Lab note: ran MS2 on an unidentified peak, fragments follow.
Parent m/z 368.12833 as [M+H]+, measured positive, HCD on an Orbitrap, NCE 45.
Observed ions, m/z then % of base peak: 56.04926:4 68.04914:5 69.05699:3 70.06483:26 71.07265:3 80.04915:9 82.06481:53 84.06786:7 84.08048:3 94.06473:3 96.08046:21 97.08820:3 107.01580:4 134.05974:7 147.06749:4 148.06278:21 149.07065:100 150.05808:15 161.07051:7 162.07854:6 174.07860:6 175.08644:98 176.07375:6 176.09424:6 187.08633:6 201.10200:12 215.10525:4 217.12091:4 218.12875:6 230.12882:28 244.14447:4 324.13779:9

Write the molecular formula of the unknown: C16H21N3O5S
SMILES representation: Cc1ccc2oc(N3CCN(CCS(=O)(=O)CC(=O)O)CC3)nc2c1
